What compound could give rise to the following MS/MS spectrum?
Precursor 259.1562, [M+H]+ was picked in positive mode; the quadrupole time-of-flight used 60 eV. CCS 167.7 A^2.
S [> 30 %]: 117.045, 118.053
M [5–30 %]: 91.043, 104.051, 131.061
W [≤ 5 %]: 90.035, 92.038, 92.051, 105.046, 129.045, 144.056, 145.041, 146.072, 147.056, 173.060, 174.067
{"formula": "C14H18N4O", "smiles": "CN(C)CC1CN(C(=O)c2cnc3cc[nH]c3c2)C1"}
